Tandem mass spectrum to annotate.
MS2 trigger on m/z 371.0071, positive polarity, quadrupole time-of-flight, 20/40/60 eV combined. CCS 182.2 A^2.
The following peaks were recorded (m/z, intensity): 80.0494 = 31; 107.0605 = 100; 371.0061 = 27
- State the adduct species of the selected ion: [M+H]+
- Suggest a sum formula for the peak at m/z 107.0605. C6H7N2+
- Empirical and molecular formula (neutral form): C14H15BrN2O3S
- Which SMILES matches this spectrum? COc1cc(C)c(Br)cc1S(=O)(=O)NCc1ccncc1
